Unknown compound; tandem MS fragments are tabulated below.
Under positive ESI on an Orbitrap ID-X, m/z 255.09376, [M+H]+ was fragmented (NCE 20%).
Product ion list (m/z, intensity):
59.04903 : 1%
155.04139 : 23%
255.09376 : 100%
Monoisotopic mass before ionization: 254.0867. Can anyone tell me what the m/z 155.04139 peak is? C7H5F2N2+. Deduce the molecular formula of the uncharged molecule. C12H12F2N2O2. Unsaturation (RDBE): 7. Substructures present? carboxylic acid; benzene ring; imidazole; aryl fluoride. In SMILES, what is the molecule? CC(C)C(C(=O)O)n1cnc2cc(F)c(F)cc21.
